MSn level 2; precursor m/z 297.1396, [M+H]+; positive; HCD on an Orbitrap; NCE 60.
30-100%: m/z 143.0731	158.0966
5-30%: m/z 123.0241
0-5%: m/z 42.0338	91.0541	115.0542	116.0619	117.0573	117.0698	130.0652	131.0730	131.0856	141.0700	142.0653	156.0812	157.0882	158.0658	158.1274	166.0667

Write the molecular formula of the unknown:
C18H17FN2O
What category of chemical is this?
Organoheterocyclic compounds > Indoles and derivatives > Indoles
What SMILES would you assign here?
Cc1[nH]c2ccccc2c1CCNC(=O)c1ccccc1F
